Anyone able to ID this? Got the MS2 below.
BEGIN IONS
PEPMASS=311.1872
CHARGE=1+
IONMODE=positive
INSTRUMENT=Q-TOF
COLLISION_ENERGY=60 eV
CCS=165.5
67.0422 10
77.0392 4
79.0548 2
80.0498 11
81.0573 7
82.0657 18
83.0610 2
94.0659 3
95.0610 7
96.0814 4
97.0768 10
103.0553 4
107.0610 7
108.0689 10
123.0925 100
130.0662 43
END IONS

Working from [M+H]+: M = 311.1872 - 1.0073 = 310.1799 Da.
24 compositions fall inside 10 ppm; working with C18H22N4O (+1.8 ppm; RDBE 10).
Fragment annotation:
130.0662 C9H8N+, loss of C9H15N3O; indolylmethyl (quinolinium)
123.0925 C7H11N2+, loss of C11H12N2O
82.0657 C5H8N+, loss of C13H15N3O
80.0498 C5H6N+, loss of C13H17N3O
67.0422 C4H5N+, loss of C14H18N3O
Assigned: N-[1-(1,5-dimethyl-1H-pyrazol-4-yl)ethyl]-3-(1H-indol-3-yl)propanamide / C18H22N4O / Cc1c(C(C)NC(=O)CCc2c[nH]c3ccccc23)cnn1C
